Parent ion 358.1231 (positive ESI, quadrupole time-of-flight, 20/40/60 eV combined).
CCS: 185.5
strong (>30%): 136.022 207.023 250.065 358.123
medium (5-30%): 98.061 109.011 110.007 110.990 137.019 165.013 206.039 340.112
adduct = [M+H]+
neutral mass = 357.1147
precursor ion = C18H20N3O3S+
fragments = 250.065 C11H12N3O2S+; 165.013 C7H5N2OS+; 98.061 C5H8NO+
formula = C18H19N3O3S
rdbe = 11
groups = amide; benzene ring; thiophene
smiles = Cc1ccccc1OCCNC(=O)CCc1nnc(-c2ccsc2)o1
